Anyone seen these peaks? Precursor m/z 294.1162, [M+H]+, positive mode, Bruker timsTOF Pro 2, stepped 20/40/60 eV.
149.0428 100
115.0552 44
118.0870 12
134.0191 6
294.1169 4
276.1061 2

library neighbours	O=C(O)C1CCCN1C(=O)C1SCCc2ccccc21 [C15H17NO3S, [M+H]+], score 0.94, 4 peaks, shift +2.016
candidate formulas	C15H19NO3S (+1.2 ppm), C10H19F4NO2S (+5.7 ppm), C12H21Cl2N3O (+9.4 ppm); 26 CHNOPSFCl formulas within 10 ppm
formula	C15H19NO3S
smiles	CCN(CCC(=O)O)C(=O)C1SCCc2ccccc21
name	3-[1-(3,4-dihydro-1H-2-benzothiopyran-1-yl)-N-ethylformamido]propanoic acid
